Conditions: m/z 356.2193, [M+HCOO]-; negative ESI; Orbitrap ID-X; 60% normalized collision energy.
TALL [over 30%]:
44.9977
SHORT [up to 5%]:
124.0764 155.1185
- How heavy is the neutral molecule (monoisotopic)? 311.2209
- Formulas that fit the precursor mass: C16H29N3O3 (+0.7 ppm), C9H29N9OS (-1.5 ppm), C13H30FN3O4 (-3.0 ppm), C11H30ClN7O (+3.4 ppm), C10H30N7O2P (+4.0 ppm); 6 CHNOPSFCl formulas within 5 ppm
- Molecular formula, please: C16H29N3O3
- Proposed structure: CNC(=O)C1CCC(NC(=O)NC2CCCCC2CO)CC1
